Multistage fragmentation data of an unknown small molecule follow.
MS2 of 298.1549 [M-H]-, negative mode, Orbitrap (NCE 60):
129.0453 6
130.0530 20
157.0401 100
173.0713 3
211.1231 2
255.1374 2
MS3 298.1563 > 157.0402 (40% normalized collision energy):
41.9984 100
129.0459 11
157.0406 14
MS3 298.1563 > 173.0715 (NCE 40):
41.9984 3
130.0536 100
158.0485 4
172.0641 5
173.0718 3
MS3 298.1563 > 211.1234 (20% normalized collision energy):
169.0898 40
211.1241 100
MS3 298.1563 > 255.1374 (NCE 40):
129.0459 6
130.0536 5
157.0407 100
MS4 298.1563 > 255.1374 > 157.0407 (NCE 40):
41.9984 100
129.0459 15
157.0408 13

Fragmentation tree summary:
C17H20N3O2- -(C8H15NO)-> C9H5N2O-
C17H20N3O2- -(C7H11NO)-> C10H9N2O-
C17H20N3O2- -(C3H5NO2)-> C14H15N2-
C17H20N3O2- -(C2H3O)-> C15H17N3O- -(C6H12N)-> C9H5N2O-
Question: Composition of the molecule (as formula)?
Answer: C17H21N3O2
Question: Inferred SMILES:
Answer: C1(CCC(=O)Nc2ccc(-c3cnc(C)o3)cc2)CCNC1
